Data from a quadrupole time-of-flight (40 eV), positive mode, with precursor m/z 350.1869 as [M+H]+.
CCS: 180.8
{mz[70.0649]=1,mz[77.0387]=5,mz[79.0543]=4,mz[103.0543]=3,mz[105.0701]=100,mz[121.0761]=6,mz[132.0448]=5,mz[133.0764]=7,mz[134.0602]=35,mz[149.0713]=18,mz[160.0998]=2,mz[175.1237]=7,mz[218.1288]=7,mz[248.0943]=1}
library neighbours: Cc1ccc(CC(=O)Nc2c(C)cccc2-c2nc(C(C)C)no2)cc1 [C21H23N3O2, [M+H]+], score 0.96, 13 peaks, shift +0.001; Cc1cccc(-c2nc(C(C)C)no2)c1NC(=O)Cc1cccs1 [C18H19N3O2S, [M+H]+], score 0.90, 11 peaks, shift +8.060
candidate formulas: C21H23N3O2 (+1.7 ppm), C10H26ClF2N7O2 (-2.4 ppm), C14H20FN9O (+6.1 ppm), C17H19N9 (+9.4 ppm); 41 CHNOPSFCl formulas within 10 ppm
formula: C21H23N3O2
precursor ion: C21H24N3O2+
fragments: 134.0602 C8H8NO+; 133.0764 C8H9N2+; 105.0701 C8H9+
diagnostic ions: 77.0387 = phenyl
smiles: Cc1ccccc1CC(=O)Nc1c(C)cccc1-c1nc(C(C)C)no1
